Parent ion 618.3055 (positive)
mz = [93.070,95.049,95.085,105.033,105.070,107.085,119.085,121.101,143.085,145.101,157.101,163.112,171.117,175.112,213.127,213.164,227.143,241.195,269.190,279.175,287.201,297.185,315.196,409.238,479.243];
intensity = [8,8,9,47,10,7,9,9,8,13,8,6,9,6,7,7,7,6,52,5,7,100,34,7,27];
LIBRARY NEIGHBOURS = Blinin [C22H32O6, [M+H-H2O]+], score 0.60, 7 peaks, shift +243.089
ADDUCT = [M+NH4]+
NEUTRAL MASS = 600.2723
CANDIDATE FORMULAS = C36H40O8 (-1.1 ppm), C19H44N4O17 (+2.5 ppm), C26H50Cl2N4O3S2 (+2.6 ppm); 279 CHNOPSFCl formulas within 5 ppm
FORMULA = C36H40O8
SMILES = CC(=O)OC12CC(C)C(OC(=O)c3ccccc3)C1C=C(C)C(OC(=O)c1ccccc1)CC(=O)C(C)(C)C=CC(C)C2=O
INSTRUMENT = Orbitrap ID-X
COLLISION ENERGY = merged NCE 15/20/60
